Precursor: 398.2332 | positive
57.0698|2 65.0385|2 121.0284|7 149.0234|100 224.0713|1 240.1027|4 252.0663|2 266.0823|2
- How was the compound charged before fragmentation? [M+H]+
- Possible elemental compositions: C17H28F5N5 (-1.4 ppm), C24H31NO4 (+1.5 ppm), C14H32FN7O3S (-3.1 ppm), C19H32ClN5O2 (+3.7 ppm), C22H28FN5O (-4.7 ppm); 25 CHNOPSFCl formulas within 5 ppm
- Neutral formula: C24H31NO4
- Which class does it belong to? Benzenoids > Benzene and substituted derivatives > Benzophenones
- Resolved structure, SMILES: C(=O)(c1ccc(N(CC)CC)cc1O)c1ccccc1C(=O)OCCCCCC
- Assigned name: Diethylamino hydroxybenzoyl hexyl benzoate
- Instrument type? Orbitrap ID-X
- Which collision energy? NCE 60
